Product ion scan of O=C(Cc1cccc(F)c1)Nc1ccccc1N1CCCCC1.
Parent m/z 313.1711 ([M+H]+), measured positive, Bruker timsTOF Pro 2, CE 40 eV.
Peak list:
m/e	rel. int.	Ion
107.061	35
108.069	38
109.046	999	C7H6F+
119.062	93
121.077	88	C7H9N2+
132.069	35
147.093	45
158.087	37
171.092	122	C11H11N2+
173.108	41
175.124	229
177.139	568
185.108	82
186.116	105
267.130	59	C17H16FN2+
295.162	195	C19H20FN2+
